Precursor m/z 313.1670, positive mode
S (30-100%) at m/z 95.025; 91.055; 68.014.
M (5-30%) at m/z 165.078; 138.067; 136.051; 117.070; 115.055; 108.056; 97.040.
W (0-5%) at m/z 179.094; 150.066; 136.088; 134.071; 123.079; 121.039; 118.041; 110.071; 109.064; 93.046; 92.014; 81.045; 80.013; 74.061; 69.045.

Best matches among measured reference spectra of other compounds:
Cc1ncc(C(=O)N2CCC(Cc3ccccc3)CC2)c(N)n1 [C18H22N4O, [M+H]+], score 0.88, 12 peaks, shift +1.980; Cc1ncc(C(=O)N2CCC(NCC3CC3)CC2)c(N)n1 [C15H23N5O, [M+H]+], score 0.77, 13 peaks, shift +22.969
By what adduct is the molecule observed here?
[M+H]+
exact_mass_neutral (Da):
312.1586
From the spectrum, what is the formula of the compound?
C17H20N4O2
Q: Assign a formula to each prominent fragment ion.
138.067 C6H8N3O+; 136.051 C6H6N3O+; 115.055 C9H7+; 91.055 C7H7+; 68.014 C3H2NO+
Which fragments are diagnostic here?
91.055 = benzyl/tropylium
Putative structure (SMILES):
Cc1ncc(C(=O)N2CCOC(Cc3ccccc3)C2)c(N)n1
Which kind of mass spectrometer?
Bruker timsTOF Pro 2
Collision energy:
60 eV
CCS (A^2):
168.6
